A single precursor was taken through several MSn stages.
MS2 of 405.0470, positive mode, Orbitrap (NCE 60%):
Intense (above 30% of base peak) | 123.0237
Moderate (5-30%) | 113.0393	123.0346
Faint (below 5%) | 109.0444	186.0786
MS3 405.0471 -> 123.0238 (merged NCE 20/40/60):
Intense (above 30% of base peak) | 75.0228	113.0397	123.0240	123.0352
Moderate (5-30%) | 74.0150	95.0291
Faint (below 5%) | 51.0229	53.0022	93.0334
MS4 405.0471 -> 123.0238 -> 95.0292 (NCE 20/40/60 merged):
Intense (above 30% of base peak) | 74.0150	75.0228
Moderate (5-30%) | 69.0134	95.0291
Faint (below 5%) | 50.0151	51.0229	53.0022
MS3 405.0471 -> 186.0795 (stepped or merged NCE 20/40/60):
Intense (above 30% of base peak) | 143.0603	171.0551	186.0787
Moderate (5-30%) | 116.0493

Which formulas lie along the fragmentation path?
C19H15ClFN2O3S+ -(C12H11ClN2O2S)-> C7H4FO+ -(CO)-> C6H4F+
1. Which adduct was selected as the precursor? [M+H]+
2. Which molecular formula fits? C19H14ClFN2O3S
3. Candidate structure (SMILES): COc1ccc(-n2ccnc(SCC(=O)c3ccc(F)cc3)c2=O)cc1Cl
